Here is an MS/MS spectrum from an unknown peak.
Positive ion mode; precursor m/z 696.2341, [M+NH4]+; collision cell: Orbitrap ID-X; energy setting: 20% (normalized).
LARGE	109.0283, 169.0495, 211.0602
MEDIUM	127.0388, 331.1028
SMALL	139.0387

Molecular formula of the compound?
C28H38O19
Best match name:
Sucrose octaacetate
Please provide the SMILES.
CC(=O)OCC1OC(OC2(COC(C)=O)OC(COC(C)=O)C(OC(C)=O)C2OC(C)=O)C(OC(C)=O)C(OC(C)=O)C1OC(C)=O
